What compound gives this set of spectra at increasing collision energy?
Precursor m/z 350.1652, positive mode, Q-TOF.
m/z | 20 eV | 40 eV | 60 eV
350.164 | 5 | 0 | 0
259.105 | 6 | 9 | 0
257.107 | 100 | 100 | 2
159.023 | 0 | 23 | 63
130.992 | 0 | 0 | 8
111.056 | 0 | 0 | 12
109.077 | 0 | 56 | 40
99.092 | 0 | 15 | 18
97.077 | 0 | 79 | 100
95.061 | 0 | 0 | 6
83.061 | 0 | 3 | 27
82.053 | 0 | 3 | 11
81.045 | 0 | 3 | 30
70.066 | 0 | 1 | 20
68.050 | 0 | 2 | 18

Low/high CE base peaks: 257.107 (C10H17N4O2S+) / 97.077 (C5H9N2+).
ADDUCT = [M+H]+
FRAGMENTS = 257.107 C10H17N4O2S+, 109.077 C6H9N2+, 99.092 C5H11N2+, 97.077 C5H9N2+, 83.061 C4H7N2+, 82.053 C4H6N2+, 81.045 C4H5N2+, 70.066 C4H8N+
FORMULA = C16H23N5O2S
SMILES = S(=O)(=O)(c1cnn(CC)c1)N1CCN(CCc2ccncc2)CC1
NAME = 1-[(1-ethyl-1H-pyrazol-4-yl)sulfonyl]-4-[2-(pyridin-4-yl)ethyl]piperazine
